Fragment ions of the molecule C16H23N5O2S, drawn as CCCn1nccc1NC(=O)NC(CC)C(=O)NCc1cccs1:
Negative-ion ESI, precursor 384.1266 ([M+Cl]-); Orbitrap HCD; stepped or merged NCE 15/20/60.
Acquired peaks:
big peaks [> 30 %]: [197.0742 223.0532 348.1483]
mid-size peaks [5–30 %]: [41.9980 82.0404 82.9955 194.0150 384.1250]
small peaks [≤ 5 %]: [97.0037 111.0558]
